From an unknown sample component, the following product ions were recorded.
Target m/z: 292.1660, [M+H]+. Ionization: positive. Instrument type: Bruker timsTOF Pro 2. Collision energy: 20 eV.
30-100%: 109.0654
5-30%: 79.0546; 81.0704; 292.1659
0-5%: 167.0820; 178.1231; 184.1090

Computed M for [M+H]+: 292.1660 - 1.0073 = 291.1587
10 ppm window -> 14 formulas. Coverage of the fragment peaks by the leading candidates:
C8H21N9OS -0.9 ppm, 100%
C15H21N3O3 +1.5 ppm, 100%
C10H22ClN7O +4.4 ppm, 100%
Parsimony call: C15H21N3O3 (+1.5 ppm, RDBE 7) beats C8H21N9OS, which covers the fragments equally but needs more heteroatom kinds.
Explained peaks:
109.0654 C7H9O+, loss of C8H13N3O2
81.0704 C6H9+, loss of C9H13N3O3
79.0546 C6H7+, loss of C9H15N3O3
Substructure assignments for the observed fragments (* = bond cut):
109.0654 *C(=O)C(C)=C1CCC1
81.0704 *C(C)=C1CCC1
79.0546 *C(C)=C1CCC1
Answer: 2-cyclobutylidene-N-[(3S,4S)-4-[(1-methyl-1H-pyrazol-4-yl)oxy]oxolan-3-yl]propanamide; C15H21N3O3; c1nn(C)cc1OC1COCC1NC(=O)C(C)=C1CCC1
